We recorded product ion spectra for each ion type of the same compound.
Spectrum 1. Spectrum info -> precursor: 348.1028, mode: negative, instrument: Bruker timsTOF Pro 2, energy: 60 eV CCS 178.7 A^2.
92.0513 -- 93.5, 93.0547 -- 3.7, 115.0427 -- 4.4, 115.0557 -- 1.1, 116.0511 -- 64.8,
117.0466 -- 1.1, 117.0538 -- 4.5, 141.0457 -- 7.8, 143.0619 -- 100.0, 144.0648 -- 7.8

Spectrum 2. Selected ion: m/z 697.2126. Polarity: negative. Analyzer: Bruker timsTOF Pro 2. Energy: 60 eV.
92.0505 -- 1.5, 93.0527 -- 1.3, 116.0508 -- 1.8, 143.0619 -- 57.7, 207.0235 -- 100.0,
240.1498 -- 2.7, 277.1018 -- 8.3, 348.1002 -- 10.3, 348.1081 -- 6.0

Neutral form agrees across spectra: 349.1101 from 348.1028 as [M-H]-; 349.1099 from 697.2126 as [2M-H]-.
Formula: C16H19N3O4S
Fragments: from the [M-H]- precursor, 143.0619 C9H7N2-, 141.0457 C9H5N2-
Smiles: CC1CCCN(S(=O)(=O)c2cnn(-c3ccccc3)c2)C1C(=O)O
